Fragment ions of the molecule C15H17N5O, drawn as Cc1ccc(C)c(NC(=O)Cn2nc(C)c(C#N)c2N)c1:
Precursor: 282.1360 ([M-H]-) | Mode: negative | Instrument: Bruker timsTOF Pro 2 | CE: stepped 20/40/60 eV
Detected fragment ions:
LOW ABUNDANCE	133.0514 [C6H5N4-]
LESS ABUNDANT	282.1359 [C15H16N5O-] 135.0671 [C6H7N4-] 120.0813 [C8H10N-]
ABUNDANT	161.0472 [C7H5N4O-] 120.0438 120.0198
CCS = 182.6
